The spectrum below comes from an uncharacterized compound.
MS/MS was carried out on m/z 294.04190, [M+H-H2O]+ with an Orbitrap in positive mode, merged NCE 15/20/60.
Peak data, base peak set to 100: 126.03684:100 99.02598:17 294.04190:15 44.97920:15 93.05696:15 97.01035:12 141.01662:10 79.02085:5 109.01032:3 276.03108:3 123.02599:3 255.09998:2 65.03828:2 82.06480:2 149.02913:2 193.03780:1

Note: [M+H-H2O]+ assumed; M = 294.04190 + 17.0033 = 311.0452 Da.
formula_candidates=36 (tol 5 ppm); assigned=C14H14FNO2S2; error=+0.6 ppm; rdbe=8
Fragment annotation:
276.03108 C14H11FNS2+, loss of water (H2O)
141.01662 C7H6FS+, loss of C7H7NOS
126.03684 C6H8NS+, loss of C8H5FOS
109.01032 C6H5S+, loss of C8H8FNOS
99.02598 C5H7S+, loss of C9H6FNOS
97.01035 C5H5S+, loss of C9H8FNOS
44.97920 CHS+, loss of C13H12FNOS
Assign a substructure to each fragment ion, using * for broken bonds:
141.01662 *CSc1ccc(F)cc1
126.03684 *NCC(*)c1ccsc1
99.02598 *C(*)c1ccsc1
97.01035 *C(*)c1ccsc1
Confirmed: O=C(CSc1ccc(F)cc1)NCC(O)c1ccsc1 (C14H14FNO2S2).
